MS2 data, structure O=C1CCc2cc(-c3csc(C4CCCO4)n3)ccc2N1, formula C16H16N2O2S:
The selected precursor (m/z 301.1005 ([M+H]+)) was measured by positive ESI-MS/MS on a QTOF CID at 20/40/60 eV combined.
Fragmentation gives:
{301.1012[100] / 283.0902[25] / 203.0406[10] / 271.0906[9] / 231.0584[8] / 174.0382[7] / 281.0756[7] / 268.0669[7] / 204.0479[7] / 257.0742[4] / 171.0683[4] / 270.0811[4] / 244.0678[4] / 143.0742[3] / 162.0382[2] / 130.0653[2] / 227.0654[2]}
